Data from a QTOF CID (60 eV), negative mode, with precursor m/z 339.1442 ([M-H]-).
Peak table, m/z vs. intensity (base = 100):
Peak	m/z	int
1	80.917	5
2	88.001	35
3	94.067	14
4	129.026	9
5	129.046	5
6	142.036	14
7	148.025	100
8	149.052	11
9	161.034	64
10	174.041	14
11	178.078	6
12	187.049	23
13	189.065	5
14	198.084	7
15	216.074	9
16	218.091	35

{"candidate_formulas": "C16H19F3N4O (+1.1 ppm), C13H20N6O5 (+5.8 ppm), C11H20N10OS (-8.1 ppm), C12H24N2O9 (+9.7 ppm); 53 CHNOPSFCl formulas within 10 ppm", "formula": "C16H19F3N4O", "fragments": "218.091 C9H11F3N3-; 187.049 C8H6F3N2-; 174.041 C7H5F3N2-; 161.034 C6H4F3N2-; 148.025 C5H3F3N2-", "groups": "amide; piperidine; imidazole; trifluoromethyl", "smiles": "Cc1ccn(C)c1C(=O)N1CCCC(c2ncc(C(F)(F)F)[nH]2)C1", "name": "1-(1,3-dimethyl-1H-pyrrole-2-carbonyl)-3-[5-(trifluoromethyl)-1H-imidazol-2-yl]piperidine"}
